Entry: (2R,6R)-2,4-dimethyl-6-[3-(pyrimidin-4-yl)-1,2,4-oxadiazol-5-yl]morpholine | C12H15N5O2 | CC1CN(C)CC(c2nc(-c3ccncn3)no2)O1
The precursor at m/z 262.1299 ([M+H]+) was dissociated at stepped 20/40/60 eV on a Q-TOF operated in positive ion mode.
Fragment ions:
tall | 86.097 [C5H12N+], 114.092 [C6H12NO+], 262.131 [C12H16N5O2+]
medium | 79.030 [C4H3N2+], 84.081 [C5H10N+], 106.040 [C5H4N3+]
short | 70.066 [C4H8N+], 96.081 [C6H10N+], 121.051 [C5H5N4+], 140.071, 149.046 [C6H5N4O+], 177.078 [C8H9N4O+]
Collision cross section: 169.1
